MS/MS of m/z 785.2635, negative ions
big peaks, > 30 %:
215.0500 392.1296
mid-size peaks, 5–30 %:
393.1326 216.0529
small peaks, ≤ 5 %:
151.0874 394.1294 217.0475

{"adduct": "[2M-H]-", "neutral_mass": "393.1358", "formula": "C18H23N3O5S", "precursor_ion": "C36H45N6O10S2-", "smiles": "CC(C)(C(=O)O)c1ccc(NS(=O)(=O)c2cnn(C3CCOCC3)c2)cc1", "instrument": "Bruker timsTOF Pro 2", "collision_energy": "stepped 20/40/60 eV", "ccs": "258.0"}
